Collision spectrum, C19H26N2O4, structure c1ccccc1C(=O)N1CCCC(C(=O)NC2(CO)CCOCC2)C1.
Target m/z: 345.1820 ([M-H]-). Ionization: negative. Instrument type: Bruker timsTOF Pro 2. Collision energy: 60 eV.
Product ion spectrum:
strong (>30%): 98.0614 [C5H8NO-] 152.1073 [C9H14NO-]
medium (5-30%): 182.1184 [C10H16NO2-] 188.1107 134.0968 [C9H12N-] 136.0776 [C8H10NO-] 77.0392 [C6H5-] 146.0603 [C9H8NO-]
